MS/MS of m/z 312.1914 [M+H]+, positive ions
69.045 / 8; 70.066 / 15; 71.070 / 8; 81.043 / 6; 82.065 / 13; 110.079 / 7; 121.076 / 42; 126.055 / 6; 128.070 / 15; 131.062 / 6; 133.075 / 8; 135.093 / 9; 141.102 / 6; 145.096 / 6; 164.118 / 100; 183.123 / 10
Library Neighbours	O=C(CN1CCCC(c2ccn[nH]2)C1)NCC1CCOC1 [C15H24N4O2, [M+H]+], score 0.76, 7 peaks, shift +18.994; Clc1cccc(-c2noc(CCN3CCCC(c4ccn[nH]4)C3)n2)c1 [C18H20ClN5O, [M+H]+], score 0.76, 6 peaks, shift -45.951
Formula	C15H25N3O4
Smiles	CC(=O)NC(C)C(=O)NC1CC(N(CC(=O)O)CC2CC2)C1
Name	2-[(cyclopropylmethyl)[3-(2-acetamidopropanamido)cyclobutyl]amino]acetic acid
Instrument	Bruker timsTOF Pro 2
Collision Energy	20/40/60 eV combined
Ccs	188.2
